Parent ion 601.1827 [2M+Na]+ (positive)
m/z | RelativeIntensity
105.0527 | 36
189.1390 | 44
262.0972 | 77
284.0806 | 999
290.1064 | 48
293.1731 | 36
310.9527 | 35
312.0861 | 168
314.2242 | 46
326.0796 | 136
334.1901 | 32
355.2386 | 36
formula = C16H11N5O
rdbe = 14
groups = benzene ring
smiles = Cc1cccc2c1nnn1nc(-c3ccccc3)c(=O)nc21
instrument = Bruker timsTOF Pro 2
collision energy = 40 eV
ccs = 285.6
